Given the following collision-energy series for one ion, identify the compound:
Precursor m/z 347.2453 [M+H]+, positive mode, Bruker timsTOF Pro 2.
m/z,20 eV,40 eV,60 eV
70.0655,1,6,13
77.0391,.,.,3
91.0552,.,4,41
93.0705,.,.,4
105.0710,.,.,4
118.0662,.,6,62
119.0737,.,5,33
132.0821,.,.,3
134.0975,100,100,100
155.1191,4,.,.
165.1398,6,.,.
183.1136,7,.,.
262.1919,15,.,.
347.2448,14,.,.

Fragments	262.1919 C15H24N3O+, 134.0975 C9H12N+, 119.0737 C8H9N+, 118.0662 C8H8N+, 91.0552 C7H7+, 70.0655 C4H8N+
Formula	C19H30N4O2
Smiles	CC(C)NC(=O)N1CCCC1C(=O)N(C)Cc1ccccc1N(C)C
